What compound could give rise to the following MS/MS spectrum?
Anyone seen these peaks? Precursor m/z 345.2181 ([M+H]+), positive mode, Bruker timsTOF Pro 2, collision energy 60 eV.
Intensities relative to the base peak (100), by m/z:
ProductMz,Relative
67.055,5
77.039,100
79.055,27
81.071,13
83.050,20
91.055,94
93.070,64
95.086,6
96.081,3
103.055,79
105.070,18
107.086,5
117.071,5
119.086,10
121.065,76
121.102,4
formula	C20H28N2O3
smiles	CC(NC(=O)N1CC2(CCC2)C1C1CCOCC1)c1cccc(O)c1
name	N-[(1S)-1-(3-hydroxyphenyl)ethyl]-1-(oxan-4-yl)-2-azaspiro[3.3]heptane-2-carboxamide
